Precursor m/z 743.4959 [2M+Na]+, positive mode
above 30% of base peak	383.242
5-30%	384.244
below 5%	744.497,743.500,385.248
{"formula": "C20H32N4O2", "instrument": "Bruker timsTOF Pro 2", "collision_energy": "stepped 20/40/60 eV", "ccs": "273.8"}
